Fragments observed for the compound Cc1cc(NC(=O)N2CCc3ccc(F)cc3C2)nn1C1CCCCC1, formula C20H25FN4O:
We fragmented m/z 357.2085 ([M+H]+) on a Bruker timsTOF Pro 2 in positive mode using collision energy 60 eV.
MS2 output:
Large: m/z 123.061 [C8H8F+],124.052 [C5H6N3O+],152.088 [C9H11FN+]
Medium: m/z 96.056,117.058,132.081,135.062 [C9H8F+],160.057 [C10H7FN+]
